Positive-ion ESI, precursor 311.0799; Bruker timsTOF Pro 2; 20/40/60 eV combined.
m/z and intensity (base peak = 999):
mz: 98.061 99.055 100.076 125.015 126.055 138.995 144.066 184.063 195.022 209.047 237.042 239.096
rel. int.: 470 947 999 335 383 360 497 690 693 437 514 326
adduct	[M+H]+
neutral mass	310.0720
formula	C14H15ClN2O4
groups	carboxylic acid, amide, lactam, benzene ring, piperazine, aryl chloride
smiles	CC(C(=O)O)C(=O)N1CCNC(=O)C1c1ccccc1Cl
name	3-[2-(2-chlorophenyl)-3-oxopiperazin-1-yl]-2-methyl-3-oxopropanoic acid
